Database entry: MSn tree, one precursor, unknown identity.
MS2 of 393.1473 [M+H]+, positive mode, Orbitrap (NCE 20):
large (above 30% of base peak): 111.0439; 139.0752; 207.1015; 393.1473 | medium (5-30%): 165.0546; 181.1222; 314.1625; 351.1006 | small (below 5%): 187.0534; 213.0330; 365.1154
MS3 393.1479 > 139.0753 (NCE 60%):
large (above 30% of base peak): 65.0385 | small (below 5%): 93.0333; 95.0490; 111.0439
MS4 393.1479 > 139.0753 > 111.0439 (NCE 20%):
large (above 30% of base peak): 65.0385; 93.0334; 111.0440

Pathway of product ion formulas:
C19H25N2O5S+ -(C11H14N2O3S)-> C8H11O2+ -(C2H4)-> C6H7O2+
{"formula": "C19H24N2O5S", "smiles": "CCCOc1ccc(C(=O)Nc2cccc(NS(C)(=O)=O)c2)cc1OCC"}
